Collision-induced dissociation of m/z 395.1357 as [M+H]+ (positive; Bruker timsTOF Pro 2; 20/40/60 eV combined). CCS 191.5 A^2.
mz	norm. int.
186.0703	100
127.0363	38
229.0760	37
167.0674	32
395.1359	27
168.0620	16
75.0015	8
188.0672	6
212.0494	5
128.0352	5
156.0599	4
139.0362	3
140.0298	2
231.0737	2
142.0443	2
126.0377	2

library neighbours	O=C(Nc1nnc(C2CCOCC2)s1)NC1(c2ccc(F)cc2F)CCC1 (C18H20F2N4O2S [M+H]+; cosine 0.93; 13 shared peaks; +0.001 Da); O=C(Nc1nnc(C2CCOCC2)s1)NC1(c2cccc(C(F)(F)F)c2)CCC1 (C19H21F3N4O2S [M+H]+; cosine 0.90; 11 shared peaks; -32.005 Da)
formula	C18H20F2N4O2S
fragments	168.0620 C9H8F2N+, 167.0674 C10H9F2+, 127.0363 C7H5F2+
smiles	C1(NC(=O)Nc2nnc(C3CCOCC3)s2)(c2c(F)cccc2F)CCC1
